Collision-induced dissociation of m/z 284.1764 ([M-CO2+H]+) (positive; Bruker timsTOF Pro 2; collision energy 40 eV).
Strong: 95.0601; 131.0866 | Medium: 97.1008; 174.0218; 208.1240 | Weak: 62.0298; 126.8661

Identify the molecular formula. C18H21N3O3
Compound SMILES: C(NC(=O)CC1CCCc2ccccc21)(C(=O)O)c1ccnn1C
